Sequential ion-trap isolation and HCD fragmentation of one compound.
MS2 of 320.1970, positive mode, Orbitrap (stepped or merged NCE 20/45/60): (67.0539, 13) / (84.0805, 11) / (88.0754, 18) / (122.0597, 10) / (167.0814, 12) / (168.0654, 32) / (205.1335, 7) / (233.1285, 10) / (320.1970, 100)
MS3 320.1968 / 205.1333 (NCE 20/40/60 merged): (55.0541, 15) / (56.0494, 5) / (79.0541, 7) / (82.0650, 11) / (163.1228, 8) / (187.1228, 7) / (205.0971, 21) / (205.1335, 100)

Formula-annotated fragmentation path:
C17H26N3O3+, minus C5H9NO2 gives C12H17N2O+
adduct: [M+H]+
formula: C17H25N3O3
smiles: O=C(NCC1(N2CCOCC2)CCC1)c1noc2c1CCCC2
